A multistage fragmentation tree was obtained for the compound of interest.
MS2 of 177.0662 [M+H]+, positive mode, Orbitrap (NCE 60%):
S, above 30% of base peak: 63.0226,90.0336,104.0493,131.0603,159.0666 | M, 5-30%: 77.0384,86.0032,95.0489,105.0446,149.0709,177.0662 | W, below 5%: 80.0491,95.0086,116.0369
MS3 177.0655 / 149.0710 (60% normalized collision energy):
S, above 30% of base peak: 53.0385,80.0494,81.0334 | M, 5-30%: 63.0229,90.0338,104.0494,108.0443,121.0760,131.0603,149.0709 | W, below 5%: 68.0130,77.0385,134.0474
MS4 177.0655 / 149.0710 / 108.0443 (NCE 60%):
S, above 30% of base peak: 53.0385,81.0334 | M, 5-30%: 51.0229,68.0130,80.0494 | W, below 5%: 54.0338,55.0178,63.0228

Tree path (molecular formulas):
C9H9N2O2+, minus CO gives C8H9N2O+, minus C2H3N gives C6H6NO+
FORMULA: C9H8N2O2
SMILES: Cc1nc2c(C(=O)O)cccc2[nH]1
